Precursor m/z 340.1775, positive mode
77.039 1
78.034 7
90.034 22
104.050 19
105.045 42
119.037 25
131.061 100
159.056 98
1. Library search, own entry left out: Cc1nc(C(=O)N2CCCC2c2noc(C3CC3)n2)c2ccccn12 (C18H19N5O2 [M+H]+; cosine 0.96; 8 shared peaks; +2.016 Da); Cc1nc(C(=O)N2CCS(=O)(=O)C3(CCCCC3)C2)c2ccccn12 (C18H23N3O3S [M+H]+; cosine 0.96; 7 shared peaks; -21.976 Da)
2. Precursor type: [M+H]+
3. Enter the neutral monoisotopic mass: 339.1695
4. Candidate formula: C18H21N5O2
5. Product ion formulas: 159.056 C9H7N2O+; 131.061 C8H7N2+; 105.045 C6H5N2+
6. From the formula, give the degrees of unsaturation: 11
7. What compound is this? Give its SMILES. Cc1nc(C(=O)N2CCCC2c2noc(C(C)C)n2)c2ccccn12
8. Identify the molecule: 3-(1-{3-methylimidazo[1,5-a]pyridine-1-carbonyl}pyrrolidin-2-yl)-5-(propan-2-yl)-1,2,4-oxadiazole
9. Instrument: Bruker timsTOF Pro 2
10. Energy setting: 60 eV
11. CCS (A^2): 180.8
